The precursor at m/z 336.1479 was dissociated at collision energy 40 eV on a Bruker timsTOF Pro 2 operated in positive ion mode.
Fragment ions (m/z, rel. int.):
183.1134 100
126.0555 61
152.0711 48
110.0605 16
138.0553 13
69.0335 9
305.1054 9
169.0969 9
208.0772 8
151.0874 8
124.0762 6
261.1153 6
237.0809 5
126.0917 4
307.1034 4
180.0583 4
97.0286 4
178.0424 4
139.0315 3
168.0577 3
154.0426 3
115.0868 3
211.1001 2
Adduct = [M+H]+
Formula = C17H22ClN3O2
Smiles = CNC(=O)C1(C(=O)N2CCN(C)C(c3ccccc3Cl)C2)CC1
